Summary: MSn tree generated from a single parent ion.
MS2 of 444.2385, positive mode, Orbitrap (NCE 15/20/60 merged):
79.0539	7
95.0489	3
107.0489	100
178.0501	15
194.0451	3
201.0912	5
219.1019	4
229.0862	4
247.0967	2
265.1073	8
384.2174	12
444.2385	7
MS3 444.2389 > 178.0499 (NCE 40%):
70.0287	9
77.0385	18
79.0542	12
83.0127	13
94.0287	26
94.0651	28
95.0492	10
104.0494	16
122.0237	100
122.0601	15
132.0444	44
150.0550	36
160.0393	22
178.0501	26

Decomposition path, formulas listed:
C25H34NO6+ -(C16H26O3)-> C9H8NO3+
What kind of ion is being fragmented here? [M+H]+. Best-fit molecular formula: C25H33NO6. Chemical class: Isoindoles and derivatives / Isoindoles. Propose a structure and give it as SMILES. CC(=O)OC1CC2(C)C(CCC(C)C23Cc2c(O)cc4c(c2O3)CNC4=O)C(C)(C)C1O. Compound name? Stachyin A.
